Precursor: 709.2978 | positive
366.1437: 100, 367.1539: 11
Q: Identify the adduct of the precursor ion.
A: [2M+Na]+
Q: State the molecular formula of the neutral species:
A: C18H21N3O4
Q: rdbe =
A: 10
Q: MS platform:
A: Bruker timsTOF Pro 2
Q: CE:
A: 60 eV
Q: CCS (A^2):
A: 256.1
